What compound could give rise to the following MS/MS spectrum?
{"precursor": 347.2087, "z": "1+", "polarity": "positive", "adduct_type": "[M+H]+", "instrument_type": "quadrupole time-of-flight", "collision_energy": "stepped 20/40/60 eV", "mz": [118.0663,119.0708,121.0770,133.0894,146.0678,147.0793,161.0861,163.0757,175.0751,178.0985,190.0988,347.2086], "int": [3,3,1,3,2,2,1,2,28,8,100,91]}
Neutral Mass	346.2005
Precursor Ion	C18H27N4O3+
Fragments	190.0988 C10H12N3O+; 178.0985 C9H12N3O+; 118.0663 C8H8N+
Formula	C18H26N4O3
Rdbe	8
Groups	amide, pyridine, pyrazole
Smiles	Cc1nc2c(c(C)c1CNC(=O)COC1CCCCC1)c(=O)[nH]n2C
